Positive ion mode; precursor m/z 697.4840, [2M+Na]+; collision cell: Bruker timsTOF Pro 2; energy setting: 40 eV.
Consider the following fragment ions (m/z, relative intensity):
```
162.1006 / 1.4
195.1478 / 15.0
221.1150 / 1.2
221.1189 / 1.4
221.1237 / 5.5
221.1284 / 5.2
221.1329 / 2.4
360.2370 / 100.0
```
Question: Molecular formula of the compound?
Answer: C17H31N5O2
Question: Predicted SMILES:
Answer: CCCc1cc(NC(=O)NC(C)(C)C(=O)NCC(C)(C)C)n(C)n1
